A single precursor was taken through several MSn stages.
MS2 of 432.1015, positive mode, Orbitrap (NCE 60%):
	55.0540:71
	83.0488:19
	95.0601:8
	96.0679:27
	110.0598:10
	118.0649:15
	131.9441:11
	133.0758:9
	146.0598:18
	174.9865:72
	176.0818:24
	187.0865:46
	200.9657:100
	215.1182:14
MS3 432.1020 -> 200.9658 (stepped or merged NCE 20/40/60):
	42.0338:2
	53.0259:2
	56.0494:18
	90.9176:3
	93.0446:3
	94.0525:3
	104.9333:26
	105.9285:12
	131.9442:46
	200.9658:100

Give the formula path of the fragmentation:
C19H23BrN5O2+ -(C13H17N3O)-> C6H6BrN2O+
Fragmented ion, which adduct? [M+H]+
Which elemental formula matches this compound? C19H22BrN5O2
Inferred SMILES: CC(=NNC(=O)c1c(Br)c(C)nn1C)c1cccc(NC(=O)C2CCC2)c1
Compound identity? N-(3-{N-[(4-bromo-1,3-dimethyl-1H-pyrazol-5-yl)carbonyl]ethanehydrazonoyl}phenyl)cyclobutanecarboxamide
